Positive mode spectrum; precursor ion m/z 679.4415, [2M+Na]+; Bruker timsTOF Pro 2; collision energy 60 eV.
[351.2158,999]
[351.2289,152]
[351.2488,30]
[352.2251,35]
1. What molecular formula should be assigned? C19H28N4O
2. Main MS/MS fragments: 351.2158 C19H28N4NaO+
